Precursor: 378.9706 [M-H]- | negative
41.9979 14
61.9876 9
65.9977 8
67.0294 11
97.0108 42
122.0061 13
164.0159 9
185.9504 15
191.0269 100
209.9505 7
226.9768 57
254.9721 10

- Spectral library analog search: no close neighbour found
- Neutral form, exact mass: 379.9789
- Elemental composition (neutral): C16H10Cl2N2O3S
- Putative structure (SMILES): Cc1cc(C(=O)NN=Cc2coc3c(Cl)cc(Cl)cc3c2=O)cs1
- Instrument: Orbitrap ID-X
- Energy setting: NCE 60%
